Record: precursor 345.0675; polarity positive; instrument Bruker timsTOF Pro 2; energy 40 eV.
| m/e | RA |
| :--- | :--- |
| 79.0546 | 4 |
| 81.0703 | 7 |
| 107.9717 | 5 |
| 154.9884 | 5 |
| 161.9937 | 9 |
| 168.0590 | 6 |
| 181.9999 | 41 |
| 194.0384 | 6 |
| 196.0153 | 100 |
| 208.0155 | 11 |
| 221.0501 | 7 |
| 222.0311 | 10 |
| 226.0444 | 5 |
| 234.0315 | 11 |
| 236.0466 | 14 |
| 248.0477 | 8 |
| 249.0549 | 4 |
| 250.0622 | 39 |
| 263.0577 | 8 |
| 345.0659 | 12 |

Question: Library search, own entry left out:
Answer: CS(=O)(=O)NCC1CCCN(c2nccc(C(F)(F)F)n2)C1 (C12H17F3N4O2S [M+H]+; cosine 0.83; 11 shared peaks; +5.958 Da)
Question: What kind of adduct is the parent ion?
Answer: [M+H]+
Question: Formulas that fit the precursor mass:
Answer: C10H15F3N4O2S2 (+4.0 ppm), C12H13F5N2O2S (-4.6 ppm), C20H12N2O2S (-5.0 ppm); 123 CHNOPSFCl formulas within 10 ppm
Question: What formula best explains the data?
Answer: C10H15F3N4O2S2
Question: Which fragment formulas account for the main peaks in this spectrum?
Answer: 250.0622 C9H11F3N3S+; 236.0466 C8H9F3N3S+; 234.0315 C8H7F3N3S+; 196.0153 C5H5F3N3S+; 181.9999 C4H3F3N3S+
Question: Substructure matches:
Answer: sulfonamide, piperidine, trifluoromethyl
Question: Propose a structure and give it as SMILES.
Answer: CS(=O)(=O)NCC1CCCN(c2nc(C(F)(F)F)ns2)C1
